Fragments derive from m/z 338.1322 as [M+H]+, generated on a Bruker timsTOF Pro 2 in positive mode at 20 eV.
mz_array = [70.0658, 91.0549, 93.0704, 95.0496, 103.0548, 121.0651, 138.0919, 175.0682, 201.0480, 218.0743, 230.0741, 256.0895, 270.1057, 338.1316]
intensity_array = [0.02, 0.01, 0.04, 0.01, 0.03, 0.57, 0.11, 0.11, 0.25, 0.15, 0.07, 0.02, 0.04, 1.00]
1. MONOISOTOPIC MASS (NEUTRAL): 337.1238
2. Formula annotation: C16H17F2N3O3
3. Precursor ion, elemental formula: C16H18F2N3O3+
4. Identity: N-[6-(2,2-difluoroethoxy)pyridin-2-yl]-2-(furan-2-yl)pyrrolidine-1-carboxamide
5. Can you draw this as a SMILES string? O=C(Nc1cccc(OCC(F)F)n1)N1CCCC1c1ccco1
